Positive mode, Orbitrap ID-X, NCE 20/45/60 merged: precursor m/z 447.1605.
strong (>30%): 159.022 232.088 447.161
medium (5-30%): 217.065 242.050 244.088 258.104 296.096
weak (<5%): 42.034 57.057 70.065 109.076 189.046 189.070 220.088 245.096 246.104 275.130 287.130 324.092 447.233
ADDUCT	[M+H]+
NEUTRAL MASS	446.1536
FORMULA	C20H23FN6O3S
GROUPS	methoxy; sulfonamide; benzene ring; pyrazole; pyrimidine; aryl fluoride
SMILES	COc1ccc(-c2ncnc(N3CC(N(C)S(=O)(=O)c4c(C)n[nH]c4C)C3)c2F)cc1
